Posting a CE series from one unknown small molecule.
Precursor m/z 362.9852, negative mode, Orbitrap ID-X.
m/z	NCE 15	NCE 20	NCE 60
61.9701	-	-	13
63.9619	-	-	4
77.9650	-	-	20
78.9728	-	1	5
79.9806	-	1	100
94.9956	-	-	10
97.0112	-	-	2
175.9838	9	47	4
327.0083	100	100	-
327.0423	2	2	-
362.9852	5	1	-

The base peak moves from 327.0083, C10H10F3N2O3S2-, at the lowest energy to 79.9806, H2NO2S-, at the highest.
{"adduct": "[M+Cl]-", "fragments": "327.0083 C10H10F3N2O3S2-; 175.9838 C5H6NO2S2-; 79.9806 H2NO2S-; 77.9650 NO2S-; 61.9701 NOS-", "formula": "C10H11F3N2O3S2", "smiles": "NS(=O)(=O)c1ccc(CC(=O)NC2(C(F)(F)F)CC2)s1"}
